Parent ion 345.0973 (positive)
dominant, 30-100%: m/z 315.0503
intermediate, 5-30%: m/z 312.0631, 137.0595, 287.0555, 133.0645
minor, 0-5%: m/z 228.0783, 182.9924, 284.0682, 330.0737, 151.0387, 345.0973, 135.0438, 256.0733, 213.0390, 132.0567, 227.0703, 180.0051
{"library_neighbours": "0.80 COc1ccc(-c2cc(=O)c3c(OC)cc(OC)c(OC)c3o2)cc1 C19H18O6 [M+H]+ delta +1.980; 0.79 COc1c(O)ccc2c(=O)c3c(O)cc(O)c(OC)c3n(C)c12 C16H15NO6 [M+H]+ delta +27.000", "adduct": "[M+H]+", "formula": "C18H16O7", "fragments": "330.0737 C17H14O7+, 315.0503 C16H11O7+, 312.0631 C17H12O6+, 287.0555 C15H11O6+, 284.0682 C16H12O5+", "groups": "phenol, methoxy, benzene ring", "smiles": "COc1ccc(-c2cc(=O)c3c(O)c(OC)c(O)c(OC)c3o2)cc1", "name": "Nevadensin", "reported_from": "Mentha x piperita, Limnophila geoffrayi, Ocimum americanum, Helianthus annuus and others", "instrument": "Orbitrap ID-X", "collision_energy": "NCE 45"}
